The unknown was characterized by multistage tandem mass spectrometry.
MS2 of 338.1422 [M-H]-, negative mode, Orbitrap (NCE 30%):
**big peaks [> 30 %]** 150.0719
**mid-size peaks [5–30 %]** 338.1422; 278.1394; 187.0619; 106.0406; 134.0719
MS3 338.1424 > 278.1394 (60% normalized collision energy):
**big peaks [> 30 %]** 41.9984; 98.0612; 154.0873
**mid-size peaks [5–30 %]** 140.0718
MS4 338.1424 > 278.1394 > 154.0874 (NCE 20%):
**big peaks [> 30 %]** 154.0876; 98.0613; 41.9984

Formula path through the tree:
C18H17FN5O- -(C2HFO)-> C16H16N5-
- Based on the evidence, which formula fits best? C18H18FN5O
- Write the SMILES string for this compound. Cn1cc(-c2nn(C)cc2C(=O)Nc2ccc(F)c(C3CC3)c2)cn1
